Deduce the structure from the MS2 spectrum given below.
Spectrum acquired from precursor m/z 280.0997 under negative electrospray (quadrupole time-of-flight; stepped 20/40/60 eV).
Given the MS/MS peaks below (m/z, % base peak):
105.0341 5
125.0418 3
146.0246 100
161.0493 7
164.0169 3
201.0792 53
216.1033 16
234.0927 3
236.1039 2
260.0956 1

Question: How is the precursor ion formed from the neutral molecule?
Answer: [M-H]-
Question: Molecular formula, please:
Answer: C14H16FNO4
Question: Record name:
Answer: 2-[N-(cyclopropylmethyl)-1-(2-fluoro-4-methoxyphenyl)formamido]acetic acid
Question: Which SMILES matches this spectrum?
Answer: COc1ccc(C(=O)N(CC(=O)O)CC2CC2)c(F)c1
